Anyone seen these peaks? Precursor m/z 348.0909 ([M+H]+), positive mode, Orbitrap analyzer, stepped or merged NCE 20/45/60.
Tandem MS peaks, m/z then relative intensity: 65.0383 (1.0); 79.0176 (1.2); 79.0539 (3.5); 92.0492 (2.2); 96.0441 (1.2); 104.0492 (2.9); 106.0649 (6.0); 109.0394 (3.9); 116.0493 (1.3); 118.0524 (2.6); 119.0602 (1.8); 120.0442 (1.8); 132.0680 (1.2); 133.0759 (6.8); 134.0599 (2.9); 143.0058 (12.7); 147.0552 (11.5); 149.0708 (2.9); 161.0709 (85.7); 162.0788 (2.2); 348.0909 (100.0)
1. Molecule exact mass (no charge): 347.0837
2. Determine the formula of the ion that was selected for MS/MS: C17H16ClFN3O2+
3. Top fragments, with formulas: 161.0709 C9H9N2O+; 147.0552 C8H7N2O+; 143.0058 C7H5ClF+
4. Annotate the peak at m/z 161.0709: C9H9N2O+
5. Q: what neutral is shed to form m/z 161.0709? C8H7ClFNO
6. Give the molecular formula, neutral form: C17H15ClFN3O2
7. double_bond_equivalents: 11
8. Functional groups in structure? amide, benzene ring, furan, pyrazole, aryl fluoride, aryl chloride
9. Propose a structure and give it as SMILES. Cn1nccc1-c1ccc(CNC(=O)Cc2c(F)cccc2Cl)o1
